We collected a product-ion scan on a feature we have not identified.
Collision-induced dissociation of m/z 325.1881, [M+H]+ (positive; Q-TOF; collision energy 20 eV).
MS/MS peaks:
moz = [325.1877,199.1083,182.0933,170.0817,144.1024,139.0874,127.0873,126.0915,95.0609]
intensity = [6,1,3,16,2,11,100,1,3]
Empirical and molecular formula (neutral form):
C15H24N4O4
SMILES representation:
COCCn1cc(CNC(=O)N2CCC(C(=O)O)C(C)C2)cn1
